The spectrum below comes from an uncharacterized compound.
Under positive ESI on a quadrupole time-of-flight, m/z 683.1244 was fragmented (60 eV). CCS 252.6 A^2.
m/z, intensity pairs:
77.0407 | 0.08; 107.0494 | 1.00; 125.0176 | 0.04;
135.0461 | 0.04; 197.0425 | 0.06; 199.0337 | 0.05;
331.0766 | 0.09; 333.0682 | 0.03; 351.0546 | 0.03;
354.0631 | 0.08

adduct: [2M+Na]+
formula: C16H14N2O4S
smiles: c1ccc(O)cc1Cc1nc(-c2ccc(S(C)(=O)=O)cc2)no1
name: 3-{[3-(4-methanesulfonylphenyl)-1,2,4-oxadiazol-5-yl]methyl}phenol
